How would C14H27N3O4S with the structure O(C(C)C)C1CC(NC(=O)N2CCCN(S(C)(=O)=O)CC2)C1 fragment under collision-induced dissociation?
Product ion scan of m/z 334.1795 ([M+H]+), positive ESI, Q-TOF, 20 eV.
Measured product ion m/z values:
over 30% | 179.0857; 334.1801 [C14H28N3O4S+]
5 to 30% | 205.0647 [C7H13N2O3S+]; 181.0823
up to 5% | 292.1324 [C11H22N3O4S+]; 114.0559 [C5H8NO2+]
CCS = 170.5
